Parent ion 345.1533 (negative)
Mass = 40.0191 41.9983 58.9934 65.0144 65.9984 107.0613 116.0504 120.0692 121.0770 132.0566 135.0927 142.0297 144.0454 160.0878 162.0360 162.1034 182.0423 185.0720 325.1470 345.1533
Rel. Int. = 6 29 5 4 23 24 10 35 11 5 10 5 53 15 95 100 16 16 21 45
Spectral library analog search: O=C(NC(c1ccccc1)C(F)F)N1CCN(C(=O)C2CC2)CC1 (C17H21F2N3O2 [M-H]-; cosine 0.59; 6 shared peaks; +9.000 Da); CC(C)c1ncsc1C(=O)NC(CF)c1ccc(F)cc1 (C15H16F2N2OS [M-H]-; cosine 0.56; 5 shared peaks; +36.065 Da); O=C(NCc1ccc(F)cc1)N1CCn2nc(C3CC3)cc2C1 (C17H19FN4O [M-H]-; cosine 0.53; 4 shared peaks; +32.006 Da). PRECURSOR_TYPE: [M-H]-. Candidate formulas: C12H28ClFN4O2S (+0.1 ppm), C18H20F2N4O (+0.2 ppm), C14H29Cl2FN2O2 (+4.5 ppm); 28 CHNOPSFCl formulas within 5 ppm. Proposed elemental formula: C18H20F2N4O. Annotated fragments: 325.1470 C18H18FN4O-, 162.1034 C9H12N3-, 162.0360 C9H5FNO-, 144.0454 C9H6NO-, 120.0692 C7H8N2-, 107.0613 C6H7N2-, 65.9984 C3NO-, 41.9983 CNO-. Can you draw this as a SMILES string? O=C(NC(c1ccccc1)C(F)F)N1CCn2nc(C3CC3)cc2C1. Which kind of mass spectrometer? Orbitrap ID-X, MSn scans merged into one pseudo-MS2. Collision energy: NCE 20/30/40/60 merged.
